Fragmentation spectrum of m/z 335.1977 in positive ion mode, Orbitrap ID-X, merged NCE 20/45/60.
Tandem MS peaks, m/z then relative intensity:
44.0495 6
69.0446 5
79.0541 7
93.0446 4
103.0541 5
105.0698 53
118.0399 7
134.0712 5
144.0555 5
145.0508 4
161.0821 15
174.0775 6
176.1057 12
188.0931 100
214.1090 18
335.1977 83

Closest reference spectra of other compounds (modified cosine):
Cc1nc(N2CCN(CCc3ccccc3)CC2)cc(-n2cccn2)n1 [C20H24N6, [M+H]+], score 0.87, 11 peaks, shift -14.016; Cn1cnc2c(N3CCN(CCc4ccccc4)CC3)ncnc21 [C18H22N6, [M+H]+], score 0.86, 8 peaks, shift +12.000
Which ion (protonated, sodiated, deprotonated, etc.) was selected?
[M+H]+
Exact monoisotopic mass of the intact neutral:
334.1906
Formulas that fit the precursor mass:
C15H27FN2O5 (+0.1 ppm), C19H22N6 (-0.5 ppm), C16H28F2N2OS (+4.1 ppm); 14 CHNOPSFCl formulas within 5 ppm
Elemental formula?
C19H22N6
Connectivity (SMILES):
c1ccc(CCN2CCN(c3cc(-n4ccnc4)ncn3)CC2)cc1
